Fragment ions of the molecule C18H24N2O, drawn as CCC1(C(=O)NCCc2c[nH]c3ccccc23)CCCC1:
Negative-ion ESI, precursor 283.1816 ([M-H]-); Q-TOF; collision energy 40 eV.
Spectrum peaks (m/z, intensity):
110.059[3] = C6H8NO-
112.077[13] = C6H10NO-
116.050[6] = C8H6N-
128.050[3] = C9H6N-
130.065[6] = C9H8N-
140.108[100] = C8H14NO-
283.181[2] = C18H23N2O-
Ion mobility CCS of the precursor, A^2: 168.8
